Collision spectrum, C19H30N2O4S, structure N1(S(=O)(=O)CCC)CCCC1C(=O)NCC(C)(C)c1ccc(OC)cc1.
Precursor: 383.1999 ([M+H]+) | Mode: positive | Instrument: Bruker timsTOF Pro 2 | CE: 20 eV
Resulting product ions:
70.0654 298 "C4H8N+", 121.0656 56 "C8H9O+", 163.1126 835 "C11H15O+", 176.0749 1000 "C7H14NO2S+", 178.0708 55, 221.0961 269, 223.0923 21, 275.1427 679 "C12H23N2O3S+", 277.1393 46 "C15H21N2OS+", 383.2003 735 "C19H31N2O4S+"
Collision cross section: 190.2
